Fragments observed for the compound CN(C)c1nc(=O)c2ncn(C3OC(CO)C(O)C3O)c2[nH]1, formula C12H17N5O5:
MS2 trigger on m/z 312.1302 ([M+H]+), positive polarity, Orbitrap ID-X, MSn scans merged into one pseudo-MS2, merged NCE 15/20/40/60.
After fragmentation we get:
peak_list = [(46.065, 11), (55.029, 12), (71.060, 12), (82.040, 5), (110.035, 28), (122.059, 3), (135.030, 9), (137.082, 5), (153.041, 6), (162.078, 2), (180.088, 100)]
